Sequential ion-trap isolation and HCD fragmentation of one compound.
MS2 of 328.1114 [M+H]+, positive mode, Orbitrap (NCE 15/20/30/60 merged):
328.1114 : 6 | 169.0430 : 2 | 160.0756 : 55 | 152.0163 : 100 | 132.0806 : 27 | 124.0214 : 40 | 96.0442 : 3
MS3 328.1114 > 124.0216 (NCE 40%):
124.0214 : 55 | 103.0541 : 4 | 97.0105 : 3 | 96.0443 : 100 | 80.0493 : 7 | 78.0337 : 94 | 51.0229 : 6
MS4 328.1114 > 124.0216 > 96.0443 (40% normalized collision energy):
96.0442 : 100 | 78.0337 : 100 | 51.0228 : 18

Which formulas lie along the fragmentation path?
C17H18N3O2S+ -(C11H12N2O2)-> C6H6NS+
Q: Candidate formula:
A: C17H17N3O2S
Q: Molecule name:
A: N-[(2-oxo-1,2,3,4-tetrahydroquinolin-6-yl)methyl]-2-(pyridin-2-ylsulfanyl)acetamide
Q: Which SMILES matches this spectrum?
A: O=C(CSc1ccccn1)NCc1ccc2c(c1)CCC(=O)N2
